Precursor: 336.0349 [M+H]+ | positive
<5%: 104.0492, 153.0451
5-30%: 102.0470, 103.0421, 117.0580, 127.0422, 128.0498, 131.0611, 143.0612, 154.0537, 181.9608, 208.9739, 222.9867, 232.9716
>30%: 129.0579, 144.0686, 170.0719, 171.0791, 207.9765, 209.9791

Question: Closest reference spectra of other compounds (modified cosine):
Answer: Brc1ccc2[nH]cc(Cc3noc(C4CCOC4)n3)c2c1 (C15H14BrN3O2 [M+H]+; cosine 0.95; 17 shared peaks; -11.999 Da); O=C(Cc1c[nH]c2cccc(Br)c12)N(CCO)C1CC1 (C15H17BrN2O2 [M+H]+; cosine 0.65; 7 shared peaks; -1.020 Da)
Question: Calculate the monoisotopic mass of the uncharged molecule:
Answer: 335.0269
Question: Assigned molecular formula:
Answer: C14H14BrN3O2
Question: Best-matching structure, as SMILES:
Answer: COCCc1nc(Cc2c[nH]c3ccc(Br)cc23)no1
Question: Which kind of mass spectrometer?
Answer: Bruker timsTOF Pro 2
Question: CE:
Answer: 60 eV
Question: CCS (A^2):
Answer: 162.3
